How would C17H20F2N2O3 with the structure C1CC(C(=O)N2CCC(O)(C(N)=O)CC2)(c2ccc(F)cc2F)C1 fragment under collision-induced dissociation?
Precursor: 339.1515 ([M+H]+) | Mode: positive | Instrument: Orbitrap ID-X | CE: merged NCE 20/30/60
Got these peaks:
{"peaks": [[339.1515, 11, "C17H21F2N2O3+"], [167.0669, 100, "C10H9F2+"], [145.0973, 5, "C6H13N2O2+"], [139.0354, 18, "C8H5F2+"], [127.0866, 14, "C6H11N2O+"], [127.0353, 57, "C7H5F2+"], [110.0600, 6, "C6H8NO+"], [98.0600, 6, "C5H8NO+"]]}
